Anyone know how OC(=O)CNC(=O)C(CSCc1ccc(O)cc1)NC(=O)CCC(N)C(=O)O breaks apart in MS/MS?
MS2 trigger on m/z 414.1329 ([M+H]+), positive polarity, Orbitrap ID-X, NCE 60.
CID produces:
#mass|I (%)|Annotation
170.027|2|
162.022|13|C5H8NO3S+
144.011|12|C5H6NO2S+
142.032|9|C6H8NOS+
130.050|6|C5H8NO3+
116.016|26|C4H6NOS+
107.049|100|C7H7O+
95.049|2|C6H7O+
86.990|4|
84.044|20|C4H6NO+
76.021|97|
58.995|14|C2H3S+
